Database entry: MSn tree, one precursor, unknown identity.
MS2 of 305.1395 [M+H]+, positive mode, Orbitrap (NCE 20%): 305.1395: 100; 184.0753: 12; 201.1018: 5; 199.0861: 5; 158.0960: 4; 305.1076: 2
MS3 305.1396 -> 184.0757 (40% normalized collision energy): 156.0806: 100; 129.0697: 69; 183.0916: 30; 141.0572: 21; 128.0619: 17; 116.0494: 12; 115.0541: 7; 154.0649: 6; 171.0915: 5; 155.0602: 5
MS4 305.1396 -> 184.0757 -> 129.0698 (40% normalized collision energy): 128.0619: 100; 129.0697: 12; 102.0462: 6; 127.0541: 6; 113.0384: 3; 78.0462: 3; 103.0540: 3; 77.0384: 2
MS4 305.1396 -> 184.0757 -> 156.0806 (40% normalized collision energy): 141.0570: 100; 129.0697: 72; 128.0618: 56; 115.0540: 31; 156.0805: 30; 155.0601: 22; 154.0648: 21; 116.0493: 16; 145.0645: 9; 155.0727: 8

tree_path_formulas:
C18H17N4O+ -(C6H7N3)-> C12H10NO+ -(C2HNO)-> C10H9+
C18H17N4O+ -(C6H7N3)-> C12H10NO+ -(CO)-> C11H10N+
{"formula": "C18H16N4O", "smiles": "Cc1ccc2nc(C)c(C(=O)NN=Cc3cccnc3)cc2c1"}
